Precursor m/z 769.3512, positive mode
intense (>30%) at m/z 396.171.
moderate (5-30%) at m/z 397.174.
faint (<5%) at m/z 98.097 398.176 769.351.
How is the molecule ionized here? [2M+Na]+
Neutral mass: 373.1802
Elemental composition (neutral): C20H24FN3O3
Contained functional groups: amide, benzene ring, aryl fluoride
Connectivity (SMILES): O=C(C1CCOCC1)N1CCCCCC1c1noc(-c2ccc(F)cc2)n1
Instrument: Bruker timsTOF Pro 2
CE: 20/40/60 eV combined
Collision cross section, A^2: 276.6
